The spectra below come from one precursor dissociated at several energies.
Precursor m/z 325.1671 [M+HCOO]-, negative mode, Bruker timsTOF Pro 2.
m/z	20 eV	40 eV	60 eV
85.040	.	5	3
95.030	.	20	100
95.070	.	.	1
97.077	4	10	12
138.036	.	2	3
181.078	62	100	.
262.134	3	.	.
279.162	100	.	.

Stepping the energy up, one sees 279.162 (C14H20FN4O-) lose its lead to 95.030 (C6H4F-).
Q: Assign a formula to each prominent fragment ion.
279.162 C14H20FN4O-; 97.077 C5H9N2-; 95.030 C6H4F-
Neutral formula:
C14H21FN4O
Please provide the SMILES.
C(NC(N)=NCCNC(=O)c1ccc(F)cc1)C(C)C
